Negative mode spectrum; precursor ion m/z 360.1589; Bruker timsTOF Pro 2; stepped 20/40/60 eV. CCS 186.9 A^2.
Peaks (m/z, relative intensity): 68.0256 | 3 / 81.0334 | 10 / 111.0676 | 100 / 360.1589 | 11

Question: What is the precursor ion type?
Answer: [M-H]-
Question: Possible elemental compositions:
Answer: C16H28NO6P (+2.1 ppm), C18H24ClN5O (-2.1 ppm), C11H23N9O3S (+4.8 ppm), C12H26ClF2N5O3 (-8.4 ppm); 61 CHNOPSFCl formulas within 10 ppm
Question: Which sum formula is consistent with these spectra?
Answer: C18H24ClN5O
Question: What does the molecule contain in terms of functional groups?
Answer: urea; benzene ring; aryl chloride
Question: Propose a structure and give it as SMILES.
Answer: CN(Cc1nnc[nH]1)C(=O)NC1CCCCCC1c1ccc(Cl)cc1
